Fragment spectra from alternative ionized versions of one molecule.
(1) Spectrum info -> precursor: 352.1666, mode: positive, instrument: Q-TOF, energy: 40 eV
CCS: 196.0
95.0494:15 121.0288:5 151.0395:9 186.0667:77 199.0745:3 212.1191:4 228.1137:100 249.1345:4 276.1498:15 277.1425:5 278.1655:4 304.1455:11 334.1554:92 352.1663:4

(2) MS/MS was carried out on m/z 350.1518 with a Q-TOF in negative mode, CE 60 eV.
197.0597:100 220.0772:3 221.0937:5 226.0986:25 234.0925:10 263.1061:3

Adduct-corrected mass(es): 351.1593 from 352.1666 as [M+H]+, 351.1591 from 350.1518 as [M-H]-.
formula: C20H21N3O3
fragments: from the [M+H]+ precursor, 334.1554 C20H20N3O2+, 276.1498 C18H18N3+, 228.1137 C13H14N3O+, 186.0667 C10H8N3O+, 95.0494 C6H7O+
name: N-[3-(4-propylphenyl)-1H-pyrazol-5-yl]-4H,6H,7H-furo[3,4-c]pyran-1-carboxamide
smiles: CCCc1ccc(-c2cc(NC(=O)c3occ4c3CCOC4)[nH]n2)cc1
